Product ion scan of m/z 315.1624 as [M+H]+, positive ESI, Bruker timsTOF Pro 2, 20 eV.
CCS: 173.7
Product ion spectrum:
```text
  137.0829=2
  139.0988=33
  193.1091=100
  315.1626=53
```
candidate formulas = C17H19FN4O (+2.7 ppm), C17H22N4S (-4.4 ppm), C12H25F2N2O3P (-6.2 ppm), C12H19F5N4 (+6.8 ppm); 34 CHNOPSFCl formulas within 10 ppm
formula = C17H19FN4O
fragments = 193.1091 C9H13N4O+
groups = amide; benzene ring; pyrrolidine; aryl fluoride
smiles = O=C(C1CCC1c1ccc(F)cc1)N1CCC(c2nnc[nH]2)C1
